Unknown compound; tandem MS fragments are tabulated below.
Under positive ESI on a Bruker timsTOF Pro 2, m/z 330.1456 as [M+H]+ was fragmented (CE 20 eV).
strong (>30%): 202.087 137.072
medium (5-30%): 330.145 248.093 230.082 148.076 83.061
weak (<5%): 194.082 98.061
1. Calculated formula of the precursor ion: C17H20N3O4+
2. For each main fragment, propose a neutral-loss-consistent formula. 202.087 C12H12NO2+; 148.076 C9H10NO+; 137.072 C7H9N2O+
3. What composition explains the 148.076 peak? C9H10NO+
4. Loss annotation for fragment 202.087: C5H8N2O2
5. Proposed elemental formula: C17H19N3O4
6. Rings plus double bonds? 10
7. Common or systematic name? 4-[3-(4-methyl-1H-pyrazol-1-yl)propanoyl]-2,3,4,5-tetrahydro-1,4-benzoxazepine-5-carboxylic acid
8. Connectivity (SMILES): Cc1cnn(CCC(=O)N2CCOc3ccccc3C2C(=O)O)c1
